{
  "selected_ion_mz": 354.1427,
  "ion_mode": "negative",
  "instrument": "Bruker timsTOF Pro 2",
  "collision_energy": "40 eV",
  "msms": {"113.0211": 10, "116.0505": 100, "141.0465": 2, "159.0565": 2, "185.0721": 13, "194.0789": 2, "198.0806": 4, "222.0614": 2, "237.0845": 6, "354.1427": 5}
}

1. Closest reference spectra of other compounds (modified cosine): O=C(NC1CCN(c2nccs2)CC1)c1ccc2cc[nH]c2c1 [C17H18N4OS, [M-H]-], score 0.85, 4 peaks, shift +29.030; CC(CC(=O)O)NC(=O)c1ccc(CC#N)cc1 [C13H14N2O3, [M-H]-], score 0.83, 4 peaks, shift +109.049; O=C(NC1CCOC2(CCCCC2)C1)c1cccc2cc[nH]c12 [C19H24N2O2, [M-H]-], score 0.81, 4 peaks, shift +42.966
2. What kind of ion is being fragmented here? [M-H]-
3. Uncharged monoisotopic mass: 355.1496
4. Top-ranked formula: C20H19F2N3O
5. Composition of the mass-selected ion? C20H18F2N3O-
6. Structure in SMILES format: C1(NC(=O)c2ccc(C#N)cc2C)CCN(C)C1c1ccc(F)c(F)c1
7. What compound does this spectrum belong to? 4-cyano-N-[2-(3,4-difluorophenyl)-1-methylpyrrolidin-3-yl]-2-methylbenzamide
